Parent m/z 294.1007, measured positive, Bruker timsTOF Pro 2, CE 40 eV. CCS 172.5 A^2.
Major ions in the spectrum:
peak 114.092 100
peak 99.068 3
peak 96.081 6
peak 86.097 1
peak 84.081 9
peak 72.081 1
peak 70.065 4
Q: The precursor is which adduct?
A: [M+H]+
Q: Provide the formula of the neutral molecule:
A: C14H16ClN3O2
Q: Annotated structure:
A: CC1CN(Cc2nnc(-c3ccc(Cl)cc3)o2)CCO1
Q: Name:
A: 4-{[5-(4-chlorophenyl)-1,3,4-oxadiazol-2-yl]methyl}-2-methylmorpholine
